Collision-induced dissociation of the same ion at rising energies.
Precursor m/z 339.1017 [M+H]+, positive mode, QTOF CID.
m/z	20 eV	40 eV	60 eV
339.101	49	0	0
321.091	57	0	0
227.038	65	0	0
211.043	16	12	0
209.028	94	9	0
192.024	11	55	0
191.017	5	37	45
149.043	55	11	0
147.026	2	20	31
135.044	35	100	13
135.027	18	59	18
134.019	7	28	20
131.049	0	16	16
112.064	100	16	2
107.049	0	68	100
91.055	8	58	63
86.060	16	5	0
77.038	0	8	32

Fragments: 321.091 C15H17N2O4S+; 227.038 C10H11O4S+; 211.043 C10H11O3S+; 209.028 C10H9O3S+; 192.024 C10H8O2S+; 191.017 C10H7O2S+; 149.043 C9H9S+; 147.026 C9H7S+
Formula: C15H18N2O5S
Name: 3-[(3,5-dimethyl-1,2-oxazol-4-yl)sulfamoyl]-4-(propan-2-yl)benzoic acid
Smiles: C(=O)(O)c1ccc(C(C)C)c(S(=O)(=O)Nc2c(C)noc2C)c1
